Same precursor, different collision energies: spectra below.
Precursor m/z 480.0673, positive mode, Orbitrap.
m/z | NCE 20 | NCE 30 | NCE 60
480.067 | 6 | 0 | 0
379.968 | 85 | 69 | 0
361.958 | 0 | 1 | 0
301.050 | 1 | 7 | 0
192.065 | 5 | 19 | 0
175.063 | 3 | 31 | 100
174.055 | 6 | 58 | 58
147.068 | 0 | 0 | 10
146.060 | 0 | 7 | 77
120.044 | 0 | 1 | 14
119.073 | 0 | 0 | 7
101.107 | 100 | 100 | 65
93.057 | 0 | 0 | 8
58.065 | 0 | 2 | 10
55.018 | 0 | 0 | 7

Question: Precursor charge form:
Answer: [M+H]+
Question: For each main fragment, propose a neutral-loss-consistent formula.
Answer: 379.968 C16H12BrClNO3+, 192.065 C10H10NO3+, 174.055 C10H8NO2+, 146.060 C9H8NO+, 120.044 C7H6NO+, 101.107 C5H13N2+, 58.065 C3H8N+
Question: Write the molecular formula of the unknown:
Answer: C21H23BrClN3O3
Question: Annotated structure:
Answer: CC(Oc1ccc(Cl)cc1Br)C(=O)Nc1ccccc1C(=O)N1CCN(C)CC1
